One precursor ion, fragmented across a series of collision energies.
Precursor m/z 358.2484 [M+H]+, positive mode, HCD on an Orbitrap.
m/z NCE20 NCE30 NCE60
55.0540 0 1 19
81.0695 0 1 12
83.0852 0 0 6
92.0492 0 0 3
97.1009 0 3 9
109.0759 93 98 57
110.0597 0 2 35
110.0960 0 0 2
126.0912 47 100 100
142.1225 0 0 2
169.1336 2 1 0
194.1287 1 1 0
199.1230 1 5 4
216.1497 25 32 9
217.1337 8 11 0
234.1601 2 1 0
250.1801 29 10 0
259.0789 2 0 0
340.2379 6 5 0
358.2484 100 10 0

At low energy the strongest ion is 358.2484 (C21H32N3O2+), but at high energy 126.0912 (C7H12NO+) outgrows it.
Question: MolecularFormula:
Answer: C21H31N3O2
Question: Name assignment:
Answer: 4-(2-cyclohexylacetamido)-N-[(pyridin-2-yl)methyl]cyclohexane-1-carboxamide
Question: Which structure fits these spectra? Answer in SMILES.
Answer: O=C(CC1CCCCC1)NC1CCC(C(=O)NCc2ccccn2)CC1
